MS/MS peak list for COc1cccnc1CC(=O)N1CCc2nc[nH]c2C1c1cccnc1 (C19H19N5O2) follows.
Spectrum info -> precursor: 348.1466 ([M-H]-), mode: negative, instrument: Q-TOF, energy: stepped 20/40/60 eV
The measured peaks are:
[116.0491, 4] C8H6N-
[143.0610, 14] C9H7N2-
[168.0566, 69] C10H6N3-
[170.0720, 100] C10H8N3-
[199.0991, 23] C11H11N4-
[225.0778, 25] C12H9N4O-
[348.1470, 67] C19H18N5O2-
Collision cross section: 187.4
